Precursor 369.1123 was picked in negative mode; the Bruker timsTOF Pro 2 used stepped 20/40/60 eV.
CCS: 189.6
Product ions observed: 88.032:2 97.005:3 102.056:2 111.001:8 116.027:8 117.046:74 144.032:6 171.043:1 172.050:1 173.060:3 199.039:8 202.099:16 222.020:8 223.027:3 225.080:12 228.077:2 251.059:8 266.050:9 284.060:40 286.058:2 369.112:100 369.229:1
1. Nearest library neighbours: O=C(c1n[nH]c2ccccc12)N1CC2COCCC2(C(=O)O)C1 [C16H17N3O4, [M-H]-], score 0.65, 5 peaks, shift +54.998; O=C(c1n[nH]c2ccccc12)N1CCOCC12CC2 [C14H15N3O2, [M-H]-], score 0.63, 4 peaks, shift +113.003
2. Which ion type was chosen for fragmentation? [M-H]-
3. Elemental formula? C19H19ClN4O2
4. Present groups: amide, benzene ring, pyrazole, aryl chloride
5. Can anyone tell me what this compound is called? N-[(4-chlorophenyl)methyl]-2-[N-ethyl-1-(1H-indazol-3-yl)formamido]acetamide
6. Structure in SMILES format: c1(C(=O)N(CC)CC(=O)NCc2ccc(Cl)cc2)n[nH]c2ccccc12
